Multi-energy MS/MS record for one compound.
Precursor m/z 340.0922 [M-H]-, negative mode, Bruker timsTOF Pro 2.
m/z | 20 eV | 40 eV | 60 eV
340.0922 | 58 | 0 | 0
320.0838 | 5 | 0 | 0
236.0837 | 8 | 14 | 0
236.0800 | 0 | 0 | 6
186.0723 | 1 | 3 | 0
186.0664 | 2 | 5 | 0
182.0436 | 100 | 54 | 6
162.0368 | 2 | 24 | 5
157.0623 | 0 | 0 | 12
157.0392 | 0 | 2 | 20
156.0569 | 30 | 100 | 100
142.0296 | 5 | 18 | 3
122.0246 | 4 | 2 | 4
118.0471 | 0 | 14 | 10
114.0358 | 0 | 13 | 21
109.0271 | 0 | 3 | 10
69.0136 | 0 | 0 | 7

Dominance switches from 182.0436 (C6H7F3NO2-) to 156.0569 (C9H6N3-) across the collision energy range.
- What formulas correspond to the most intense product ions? 182.0436 C6H7F3NO2-, 162.0368 C6H6F2NO2-, 157.0392 C9H5N2O-, 156.0569 C9H6N3-, 142.0296 C9H4NO-, 118.0471 C5H6F2N-, 109.0271 C4H4F3-
- Give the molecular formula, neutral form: C15H14F3N3O3
- Molecular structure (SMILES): c1ccn2cc(CC(=O)N3CC(C(=O)O)C(C(F)(F)F)C3)nc2c1
